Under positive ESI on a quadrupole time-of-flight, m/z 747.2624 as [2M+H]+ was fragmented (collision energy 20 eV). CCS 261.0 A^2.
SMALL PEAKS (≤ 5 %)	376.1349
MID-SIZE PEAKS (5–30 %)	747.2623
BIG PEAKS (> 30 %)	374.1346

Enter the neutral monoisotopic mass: 373.1272. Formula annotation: C16H21F2N3O3S.
